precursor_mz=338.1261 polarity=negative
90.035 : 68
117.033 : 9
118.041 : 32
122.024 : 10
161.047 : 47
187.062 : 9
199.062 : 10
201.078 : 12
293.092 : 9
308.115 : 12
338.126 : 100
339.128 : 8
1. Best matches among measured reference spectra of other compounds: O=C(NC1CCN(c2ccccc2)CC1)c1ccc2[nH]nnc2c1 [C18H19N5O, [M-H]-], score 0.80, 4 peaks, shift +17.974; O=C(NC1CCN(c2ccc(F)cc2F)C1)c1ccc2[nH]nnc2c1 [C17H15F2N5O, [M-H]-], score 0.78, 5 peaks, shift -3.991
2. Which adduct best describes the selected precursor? [M-H]-
3. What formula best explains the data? C17H17N5O3
4. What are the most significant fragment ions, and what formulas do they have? 161.047 C7H5N4O-; 118.041 C6H4N3-; 90.035 C6H4N-
5. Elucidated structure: COc1ccc(C2OCCC2NC(=O)c2ccc3[nH]nnc3c2)cn1
6. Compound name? N-[(2R,3S)-2-(6-methoxypyridin-3-yl)oxolan-3-yl]-1H-1,2,3-benzotriazole-5-carboxamide
7. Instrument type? Bruker timsTOF Pro 2
8. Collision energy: 40 eV
9. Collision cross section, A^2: 190.6
